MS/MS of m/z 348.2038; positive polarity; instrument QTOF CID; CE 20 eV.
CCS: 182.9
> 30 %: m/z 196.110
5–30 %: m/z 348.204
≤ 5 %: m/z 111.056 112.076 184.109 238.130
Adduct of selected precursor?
[M+H]+
Which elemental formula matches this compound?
C17H25N5O3
Note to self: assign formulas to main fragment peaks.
196.110 C9H14N3O2+, 112.076 C6H10NO+
SMILES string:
Cc1nnc(C2CN(Cc3noc(C4CCCCC4)n3)CC(C)O2)o1
